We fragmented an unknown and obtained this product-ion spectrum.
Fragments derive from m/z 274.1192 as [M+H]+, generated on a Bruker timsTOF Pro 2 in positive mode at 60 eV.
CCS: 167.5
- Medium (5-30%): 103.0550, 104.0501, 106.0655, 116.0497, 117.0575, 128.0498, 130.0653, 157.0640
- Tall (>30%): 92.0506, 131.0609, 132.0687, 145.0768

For [M+H]+ the neutral molecule weighs 274.1192 - 1.0073 = 273.1119.
Considering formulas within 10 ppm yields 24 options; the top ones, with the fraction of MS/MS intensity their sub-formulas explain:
C14H15N3O3 +2.1 ppm, 100%
C8H16N7O2P +5.9 ppm, 100%
C12H12FN7 -6.9 ppm, 100%
No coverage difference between C14H15N3O3 and C12H12FN7 was observed; formula = C14H15N3O3 (+2.1 ppm, RDBE 9).
Fragments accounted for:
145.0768 C9H9N2+, loss of C5H7NO3
117.0575 C8H7N+, loss of C6H9N2O3
106.0655 C7H8N+, loss of C7H8N2O3
104.0501 C7H6N+, loss of C7H10N2O3
92.0506 C6H6N+, loss of C8H10N2O3
Final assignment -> 5-methyl-1-(3-propanamidophenyl)-1H-pyrazole-4-carboxylic acid, C14H15N3O3, CCC(=O)Nc1cccc(-n2ncc(C(=O)O)c2C)c1
